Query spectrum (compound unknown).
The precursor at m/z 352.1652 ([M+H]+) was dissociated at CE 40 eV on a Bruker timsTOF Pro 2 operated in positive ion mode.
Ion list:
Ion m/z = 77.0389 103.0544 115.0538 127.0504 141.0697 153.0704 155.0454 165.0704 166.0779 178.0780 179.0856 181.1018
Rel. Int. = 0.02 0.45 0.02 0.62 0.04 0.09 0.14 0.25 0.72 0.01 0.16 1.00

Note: [M+H]+ assumed; M = 352.1652 - 1.0073 = 351.1579 Da.
Even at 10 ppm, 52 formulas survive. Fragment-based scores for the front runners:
C10H19F2N9O3 +0.1 ppm, 99%
C20H21N3O3 -1.0 ppm, 100%
C14H22N7O2P +1.9 ppm, 100%
Fragment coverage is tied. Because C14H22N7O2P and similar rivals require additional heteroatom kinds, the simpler C20H21N3O3 is chosen (-1.0 ppm; RDBE 12).
Fragment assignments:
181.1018 C14H13+, loss of C6H9N3O3
179.0856 C14H11+, loss of C6H11N3O3
155.0454 C6H7N2O3+, loss of C14H15N
127.0504 C5H7N2O2+, loss of C15H15NO
103.0544 C8H7+, loss of C12H15N3O3
Product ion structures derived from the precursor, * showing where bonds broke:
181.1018 *C(Cc1ccccc1)c1ccccc1
179.0856 *C(Cc1ccccc1)c1ccccc1
155.0454 *C(=O)CN1C(=O)CCNC1=O
127.0504 *CN1C(=O)CCNC1=O
Top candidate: 2-(2,6-dioxo-1,3-diazinan-1-yl)-N-(1,2-diphenylethyl)acetamide, C20H21N3O3, SMILES O=C(CN1C(=O)CCNC1=O)NC(Cc1ccccc1)c1ccccc1
